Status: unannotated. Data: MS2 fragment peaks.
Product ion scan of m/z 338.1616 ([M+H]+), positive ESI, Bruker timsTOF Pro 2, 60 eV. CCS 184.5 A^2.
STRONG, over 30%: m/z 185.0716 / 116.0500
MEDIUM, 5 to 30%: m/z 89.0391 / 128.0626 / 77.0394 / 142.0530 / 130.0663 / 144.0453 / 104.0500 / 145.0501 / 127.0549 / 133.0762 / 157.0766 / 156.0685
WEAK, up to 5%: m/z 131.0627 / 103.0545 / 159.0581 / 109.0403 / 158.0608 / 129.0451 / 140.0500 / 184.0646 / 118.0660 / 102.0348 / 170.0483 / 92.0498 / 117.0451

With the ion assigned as [M+H]+, the free molecule has mass 338.1616 - 1.0073 = 337.1543.
Neutral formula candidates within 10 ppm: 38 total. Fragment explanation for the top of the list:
C18H19N5O2 +1.3 ppm, 98%
C15H20FN5O3 -2.1 ppm, 100%
C16H24N3O3P -3.6 ppm, 100%
C13H20ClN9 +3.9 ppm, 100%
C15H23N5O2S -8.7 ppm, 99%
Peak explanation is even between C18H19N5O2 and C13H20ClN9. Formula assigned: C18H19N5O2 (+1.3 ppm, RDBE 12).
What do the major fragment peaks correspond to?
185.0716 C11H9N2O+, loss of C7H11N3O
157.0766 C10H9N2+, loss of C8H11N3O2
142.0530 C9H6N2+, loss of C9H14N3O2
104.0500 C7H6N+, loss of C11H14N4O2
77.0394 C6H5+, loss of C12H15N5O2; phenyl
Fragments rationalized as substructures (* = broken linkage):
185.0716 *C(=O)c1cn(-c2ccccc2)nc1C
157.0766 *c1cn(-c2ccccc2)nc1C
142.0530 *c1cn(-c2ccccc2)nc1*
77.0394 *c1ccccc1
Verdict: c1(C(=O)NC2CC(O)C2n2cccn2)cn(-c2ccccc2)nc1C (formula C18H19N5O2).
